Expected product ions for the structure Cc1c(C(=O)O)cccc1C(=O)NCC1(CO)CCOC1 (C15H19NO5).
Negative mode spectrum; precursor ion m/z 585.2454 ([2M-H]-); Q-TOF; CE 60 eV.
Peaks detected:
strong (>30%): 99.0443 [C5H7O2-] 134.0602 [C8H8NO-] 188.1081 [C12H14NO-] 248.1288 [C14H18NO3-]
medium (5-30%): 69.0360 [C4H5O-] 81.0347 [C5H5O-] 91.0559 [C7H7-] 188.1035 200.1056 246.1115 [C14H16NO3-] 292.1205 [C15H18NO5-]
Collision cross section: 233.6
